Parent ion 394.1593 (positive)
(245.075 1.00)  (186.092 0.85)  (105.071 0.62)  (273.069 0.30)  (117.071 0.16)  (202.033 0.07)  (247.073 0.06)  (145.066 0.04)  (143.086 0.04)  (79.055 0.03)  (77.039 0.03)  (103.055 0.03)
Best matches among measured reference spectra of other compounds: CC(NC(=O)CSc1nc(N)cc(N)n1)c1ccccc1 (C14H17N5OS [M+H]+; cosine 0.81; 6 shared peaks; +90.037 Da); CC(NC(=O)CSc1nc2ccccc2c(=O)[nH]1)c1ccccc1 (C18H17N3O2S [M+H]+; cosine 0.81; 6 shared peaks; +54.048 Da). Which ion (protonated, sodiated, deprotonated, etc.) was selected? [M+H]+. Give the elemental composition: C22H23N3O2S. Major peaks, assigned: 273.069 C14H13N2O2S+; 245.075 C13H13N2OS+; 202.033 C11H8NOS+; 145.066 C10H9O+; 105.071 C8H9+. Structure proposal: Cc1c(-c2ccccc2)[nH]c(SC(C)C(=O)NC(C)c2ccccc2)nc1=O. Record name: 2-[(5-methyl-4-oxo-6-phenyl-1,4-dihydropyrimidin-2-yl)sulfanyl]-N-(1-phenylethyl)propanamide. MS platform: Bruker timsTOF Pro 2. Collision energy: 40 eV. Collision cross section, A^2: 195.3.
